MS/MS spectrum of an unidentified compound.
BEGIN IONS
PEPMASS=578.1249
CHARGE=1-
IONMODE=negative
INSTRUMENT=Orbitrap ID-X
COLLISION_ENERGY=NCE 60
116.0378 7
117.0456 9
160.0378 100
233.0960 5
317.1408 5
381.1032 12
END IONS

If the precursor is [M+Cl]-, then M = 578.1249 - 34.9694 = 543.1555 Da.
268 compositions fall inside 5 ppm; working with C26H24F3N5O3S (+0.6 ppm; RDBE 16).
Main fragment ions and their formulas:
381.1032 C19H17N4O3S-, loss of C7H7ClF3N
317.1408 C19H17N4O-, loss of C7H7ClF3NO2S
160.0378 C7H5F3N-, loss of C19H19ClN4O3S
117.0456 C7H5N2-, loss of C19H19ClF3N3O3S
Verdict: PTUPB, formula C26H24F3N5O3S, SMILES NS(=O)(=O)c1ccc(-n2nc(CCCNC(=O)Nc3ccc(C(F)(F)F)cc3)cc2-c2ccccc2)cc1.
